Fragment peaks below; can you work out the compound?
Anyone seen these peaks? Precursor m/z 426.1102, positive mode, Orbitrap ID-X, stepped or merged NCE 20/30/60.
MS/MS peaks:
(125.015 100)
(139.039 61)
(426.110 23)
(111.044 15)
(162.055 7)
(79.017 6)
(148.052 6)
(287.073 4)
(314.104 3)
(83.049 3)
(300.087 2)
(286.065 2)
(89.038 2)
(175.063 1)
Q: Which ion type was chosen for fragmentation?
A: [M+H]+
Q: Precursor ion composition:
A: C23H21ClNO5+
Q: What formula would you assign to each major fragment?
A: 139.039 C7H7O3+; 125.015 C7H6Cl+; 111.044 C6H7O2+
Q: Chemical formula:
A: C23H20ClNO5
Q: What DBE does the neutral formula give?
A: 14
Q: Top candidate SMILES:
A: COC(=O)c1ccc(COc2cccc3c2CCN(Cc2ccc(Cl)cc2)C3=O)o1
